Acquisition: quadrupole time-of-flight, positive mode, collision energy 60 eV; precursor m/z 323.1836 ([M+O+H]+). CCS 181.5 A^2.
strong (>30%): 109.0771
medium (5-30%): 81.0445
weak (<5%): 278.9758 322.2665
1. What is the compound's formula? C14H22N6O2
2. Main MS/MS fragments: 109.0771 C6H9N2+, 81.0445 C4H5N2+
3. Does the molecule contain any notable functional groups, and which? tertiary amine, morpholine, pyrazole
4. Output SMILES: CCn1cc(C2CN(Cc3nc(N(C)C)no3)CCO2)cn1
